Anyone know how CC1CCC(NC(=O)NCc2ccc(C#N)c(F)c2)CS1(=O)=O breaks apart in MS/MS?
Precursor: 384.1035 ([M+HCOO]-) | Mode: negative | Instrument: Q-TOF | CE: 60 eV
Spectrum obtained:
strong (above 30% of base peak): 120.025. medium (5-30%): 78.987 / 100.019 / 107.018 / 63.963 / 129.045 / 128.037. weak (below 5%): 175.030 / 149.051 / 124.075.
CCS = 191.2
